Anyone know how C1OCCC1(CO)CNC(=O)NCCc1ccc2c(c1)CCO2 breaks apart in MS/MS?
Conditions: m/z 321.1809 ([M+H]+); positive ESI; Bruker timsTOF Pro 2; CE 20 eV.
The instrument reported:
97.065 41
114.092 51
132.102 999
147.081 222
164.108 119
190.087 55
303.170 60
321.181 344
Collision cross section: 169.6
